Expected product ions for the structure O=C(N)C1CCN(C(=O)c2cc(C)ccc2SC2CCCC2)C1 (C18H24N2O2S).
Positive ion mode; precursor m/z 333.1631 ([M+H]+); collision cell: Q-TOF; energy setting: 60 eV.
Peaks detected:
171.027 100
185.042 89
186.050 86
123.027 71
151.022 58
201.074 50
161.042 44
142.078 43
153.070 40
168.093 40
184.035 39
148.034 34
167.086 32
79.055 31
199.058 20
160.035 20
